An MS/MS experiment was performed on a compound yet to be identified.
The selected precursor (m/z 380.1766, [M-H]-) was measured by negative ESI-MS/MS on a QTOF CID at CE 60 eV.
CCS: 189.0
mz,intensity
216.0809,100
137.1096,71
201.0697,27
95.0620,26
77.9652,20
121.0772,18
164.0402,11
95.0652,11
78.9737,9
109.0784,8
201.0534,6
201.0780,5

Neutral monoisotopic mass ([M-H]-): 380.1766 + 1.0073 = 381.1839 Da
63 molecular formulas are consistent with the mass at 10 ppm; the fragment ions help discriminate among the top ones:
C17H27N5O3S +1.1 ppm, 100%
C14H28FN5O4S -1.9 ppm, 98%
C16H32ClN3O3S -3.7 ppm, 100%
Tie-break: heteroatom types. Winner C17H27N5O3S (+1.1 ppm, RDBE 7); runner-up C16H32ClN3O3S needs more element kinds.
Assign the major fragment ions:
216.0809 C8H14N3O2S-, loss of C9H12N2O
201.0697 C8H13N2O2S-, loss of C9H13N3O
137.1096 C8H13N2-, loss of C9H13N3O3S
121.0772 C7H9N2-, loss of C10H17N3O3S
109.0784 C6H9N2-, loss of C11H17N3O3S
95.0620 C5H7N2-, loss of C12H19N3O3S
78.9737 HNO2S-, loss of C17H25N4O
77.9652 NO2S-, loss of C17H26N4O
These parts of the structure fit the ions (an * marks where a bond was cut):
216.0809 *NS(=O)(=O)c1c(CC)nn(C)c1CC
201.0697 *S(=O)(=O)c1c(CC)nn(C)c1CC
137.1096 *c1c(CC)nn(C)c1CC
95.0620 *c1cnn(CC)c1
Assigned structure CCc1nn(C)c(CC)c1S(=O)(=O)NC1CCOC1c1cnn(CC)c1; molecular formula C17H27N5O3S.
